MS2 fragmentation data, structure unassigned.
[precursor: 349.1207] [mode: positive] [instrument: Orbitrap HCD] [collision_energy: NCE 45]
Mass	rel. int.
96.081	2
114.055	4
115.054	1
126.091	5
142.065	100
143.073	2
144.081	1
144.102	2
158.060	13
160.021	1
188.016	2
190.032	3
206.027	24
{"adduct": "[M+H]+", "formula": "C17H20N2O4S", "smiles": "CCC1C(C(=O)O)CCN1S(=O)(=O)c1c(C)ccc2cccnc12"}
